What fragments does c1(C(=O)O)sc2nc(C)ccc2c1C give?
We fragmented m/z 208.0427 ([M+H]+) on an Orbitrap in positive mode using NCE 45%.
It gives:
big peaks [above 30% of base peak] | 164.053, 208.043
mid-size peaks [5-30%] | 131.073, 148.021, 149.029, 162.037, 163.045, 166.032
small peaks [below 5%] | 58.995, 103.054, 120.081, 130.065, 190.032
